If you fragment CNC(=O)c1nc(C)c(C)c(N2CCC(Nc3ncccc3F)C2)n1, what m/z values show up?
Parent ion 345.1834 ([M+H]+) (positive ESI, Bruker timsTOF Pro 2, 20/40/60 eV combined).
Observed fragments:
small peaks (<5%): [176.1175, 215.1297 [C12H15N4+], 163.0990, 175.1007, 96.0250 [C5H3FN+], 150.0601 [C8H7FN2+], 134.0732]
mid-size peaks (5-30%): [137.0520 [C7H6FN2+], 165.0834 [C9H10FN2+], 233.1407 [C12H17N4O+], 174.1036]
big peaks (>30%): [345.1851 [C17H22FN6O+]]
Collision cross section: 185.0
